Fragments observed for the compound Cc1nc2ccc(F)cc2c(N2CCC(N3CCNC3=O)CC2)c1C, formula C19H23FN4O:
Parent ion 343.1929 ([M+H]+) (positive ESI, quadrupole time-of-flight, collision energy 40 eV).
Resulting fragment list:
343.193 55.2 C19H24FN4O+; 257.145 50.4 C16H18FN2+; 255.129 6.0 C16H16FN2+; 237.139 6.4 C16H17N2+; 229.114 2.6 C14H14FN2+; 217.114 3.3 C13H14FN2+; 215.098 12.5 C13H12FN2+; 203.099 57.5 C12H12FN2+; 201.083 2.2 C12H10FN2+; 191.099 22.4 C11H12FN2+; 190.090 2.0 C11H11FN2+; 176.088 16.5 C11H11FN+; 153.103 42.4 C8H13N2O+; 125.072 100.0 C6H9N2O+; 99.056 3.9 C4H7N2O+; 87.055 2.7 C3H7N2O+; 82.065 4.6 C5H8N+; 80.050 3.9 C5H6N+
CCS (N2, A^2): 181.7
